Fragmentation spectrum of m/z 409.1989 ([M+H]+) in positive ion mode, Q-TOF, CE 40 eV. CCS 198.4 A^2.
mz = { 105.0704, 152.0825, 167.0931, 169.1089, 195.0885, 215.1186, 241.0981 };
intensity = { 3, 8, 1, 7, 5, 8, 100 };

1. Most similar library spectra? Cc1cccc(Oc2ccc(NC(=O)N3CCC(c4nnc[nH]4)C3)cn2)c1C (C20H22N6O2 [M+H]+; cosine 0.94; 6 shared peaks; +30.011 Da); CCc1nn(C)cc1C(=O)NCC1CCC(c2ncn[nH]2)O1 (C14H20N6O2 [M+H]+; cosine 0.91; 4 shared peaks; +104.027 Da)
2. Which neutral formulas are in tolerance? C21H24N6O3 (+1.6 ppm), C21H32N2O2S2 (+2.7 ppm), C17H32N2O7S (-3.4 ppm), C22H33O3PS (+6.9 ppm), C19H31F2O5P (+9.6 ppm); 113 CHNOPSFCl formulas within 10 ppm
3. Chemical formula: C21H24N6O3
4. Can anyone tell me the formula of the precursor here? C21H25N6O3+
5. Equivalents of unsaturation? 13
6. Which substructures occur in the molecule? urea; benzene ring; pyridine; piperidine
7. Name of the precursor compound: N-[6-(3,4-dimethylphenoxy)pyridin-3-yl]-4-(5-oxo-2,5-dihydro-1H-1,2,4-triazol-3-yl)piperidine-1-carboxamide
8. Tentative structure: [nH]1[nH]c(=O)nc1C1CCN(C(=O)Nc2ccc(Oc3ccc(C)c(C)c3)nc2)CC1
